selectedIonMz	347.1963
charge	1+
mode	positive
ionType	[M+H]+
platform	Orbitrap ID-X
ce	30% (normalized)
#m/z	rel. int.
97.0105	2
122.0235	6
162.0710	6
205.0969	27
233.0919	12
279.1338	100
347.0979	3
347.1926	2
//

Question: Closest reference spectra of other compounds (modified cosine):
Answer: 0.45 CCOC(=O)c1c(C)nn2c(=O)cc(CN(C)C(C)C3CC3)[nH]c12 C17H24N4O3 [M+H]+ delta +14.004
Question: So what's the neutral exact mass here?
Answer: 346.1893
Question: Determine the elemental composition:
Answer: C19H26N2O4
Question: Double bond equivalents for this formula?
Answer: 8
Question: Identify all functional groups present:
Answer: ester; amide; pyridine; piperidine
Question: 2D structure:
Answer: CCOC(=O)C1CCN(C(=O)c2ccnc(OC3CCCC3)c2)CC1
